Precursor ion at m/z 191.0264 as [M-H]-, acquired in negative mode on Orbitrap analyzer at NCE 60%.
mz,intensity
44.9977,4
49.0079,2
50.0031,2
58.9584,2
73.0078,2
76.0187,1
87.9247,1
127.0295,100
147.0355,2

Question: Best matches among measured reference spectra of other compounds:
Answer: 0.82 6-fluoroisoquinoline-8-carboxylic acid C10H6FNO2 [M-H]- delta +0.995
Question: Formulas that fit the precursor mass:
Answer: C9H5FN2O2 (+0.9 ppm), C10H9O2P (-1.8 ppm), C11H9ClO (-2.7 ppm)
Question: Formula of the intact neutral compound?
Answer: C9H5FN2O2
Question: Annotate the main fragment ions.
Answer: 127.0295 C8H3N2-; 44.9977 CHO2-
Question: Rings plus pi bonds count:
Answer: 8
Question: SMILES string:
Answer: O=C(O)c1cc2nccnc2cc1F
